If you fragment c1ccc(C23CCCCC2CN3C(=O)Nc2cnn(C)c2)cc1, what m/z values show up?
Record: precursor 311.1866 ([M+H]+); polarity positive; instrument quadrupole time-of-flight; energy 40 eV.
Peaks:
81.046 | 3 = C4H5N2+; 91.055 | 6 = C7H7+; 96.056 | 4 = C4H6N3+; 124.051 | 100 = C5H6N3O+; 129.070 | 9 = C10H9+
